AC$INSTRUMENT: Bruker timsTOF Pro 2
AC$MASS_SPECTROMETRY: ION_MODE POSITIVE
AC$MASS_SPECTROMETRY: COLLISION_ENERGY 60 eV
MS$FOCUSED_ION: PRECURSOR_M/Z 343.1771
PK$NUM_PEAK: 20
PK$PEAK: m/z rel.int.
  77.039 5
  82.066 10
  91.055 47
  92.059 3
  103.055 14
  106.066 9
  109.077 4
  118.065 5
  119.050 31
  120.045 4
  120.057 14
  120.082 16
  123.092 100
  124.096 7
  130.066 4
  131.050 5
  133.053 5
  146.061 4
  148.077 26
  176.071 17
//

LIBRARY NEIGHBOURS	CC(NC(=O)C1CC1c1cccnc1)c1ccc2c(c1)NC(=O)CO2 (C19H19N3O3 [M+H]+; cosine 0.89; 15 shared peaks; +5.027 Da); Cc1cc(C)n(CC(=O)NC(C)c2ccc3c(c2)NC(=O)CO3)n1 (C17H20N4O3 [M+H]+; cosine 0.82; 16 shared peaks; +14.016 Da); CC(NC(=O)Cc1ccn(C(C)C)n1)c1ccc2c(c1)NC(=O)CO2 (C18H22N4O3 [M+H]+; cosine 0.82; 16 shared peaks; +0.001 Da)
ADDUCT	[M+H]+
FORMULA	C18H22N4O3
FRAGMENTS	123.092 C7H11N2+, 119.050 C8H7O+, 91.055 C7H7+
SMILES	Cc1nn(C)c(C)c1CC(=O)NC(C)c1ccc2c(c1)NC(=O)CO2
